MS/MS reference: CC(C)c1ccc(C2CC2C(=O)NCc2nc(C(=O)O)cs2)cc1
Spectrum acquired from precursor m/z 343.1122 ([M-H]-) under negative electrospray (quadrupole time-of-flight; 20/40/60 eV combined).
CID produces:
m/z	intensità
299.1220	100
258.0955	6
113.0172	43
111.0020	3
CCS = 202.2
